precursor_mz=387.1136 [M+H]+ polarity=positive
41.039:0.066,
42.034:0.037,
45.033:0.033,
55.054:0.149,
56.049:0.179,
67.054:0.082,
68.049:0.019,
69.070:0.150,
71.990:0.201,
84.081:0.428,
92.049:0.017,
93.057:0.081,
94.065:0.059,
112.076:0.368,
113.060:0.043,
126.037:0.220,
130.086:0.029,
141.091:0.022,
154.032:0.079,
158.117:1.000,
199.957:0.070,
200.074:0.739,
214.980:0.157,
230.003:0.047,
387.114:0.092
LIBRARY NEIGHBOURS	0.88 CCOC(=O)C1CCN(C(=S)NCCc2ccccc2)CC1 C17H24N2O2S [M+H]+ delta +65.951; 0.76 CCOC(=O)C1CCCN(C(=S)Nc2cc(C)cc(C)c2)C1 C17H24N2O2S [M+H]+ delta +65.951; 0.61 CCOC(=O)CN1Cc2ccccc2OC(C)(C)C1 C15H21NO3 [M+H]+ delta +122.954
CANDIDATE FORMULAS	C15H16F6N2O3 (-0.5 ppm), C17H23ClN2O4S (-1.0 ppm), C11H23F4N2O4PS (+2.8 ppm), C10H19F5N4O4S (+4.2 ppm); 80 CHNOPSFCl formulas within 5 ppm
FORMULA	C17H23ClN2O4S
FRAGMENTS	200.074 C9H14NO2S+, 158.117 C8H16NO2+, 126.037 C6H8NS+, 112.076 C6H10NO+, 84.081 C5H10N+
DIAGNOSTIC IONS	84.081 = tetrahydropyridinium (piperidine type)
SMILES	CCOC(=O)C1CCN(C(=S)Nc2cc(OC)c(Cl)cc2OC)CC1
INSTRUMENT	Orbitrap ID-X, MSn scans merged into one pseudo-MS2
COLLISION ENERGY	merged NCE 20/30/40/60
